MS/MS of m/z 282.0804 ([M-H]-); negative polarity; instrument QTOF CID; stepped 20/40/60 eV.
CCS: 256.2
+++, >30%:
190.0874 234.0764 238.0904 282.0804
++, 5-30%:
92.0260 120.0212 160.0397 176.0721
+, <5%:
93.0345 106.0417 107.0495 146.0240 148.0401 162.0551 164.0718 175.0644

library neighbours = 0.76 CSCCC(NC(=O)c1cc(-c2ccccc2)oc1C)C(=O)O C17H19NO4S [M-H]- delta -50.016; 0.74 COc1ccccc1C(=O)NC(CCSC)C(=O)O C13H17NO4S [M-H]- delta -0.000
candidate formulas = C13H17NO4S (-0.5 ppm), C8H12F3N5O3 (-5.5 ppm), C15H19Cl2N (-6.3 ppm); 28 CHNOPSFCl formulas within 10 ppm
formula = C13H17NO4S
fragments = 238.0904 C12H16NO2S-, 234.0764 C12H12NO4-, 190.0874 C11H12NO2-, 176.0721 C10H10NO2-, 92.0260 C6H4O-
smiles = O(C)c1ccc(C(=O)NC(CCSC)C(=O)O)cc1
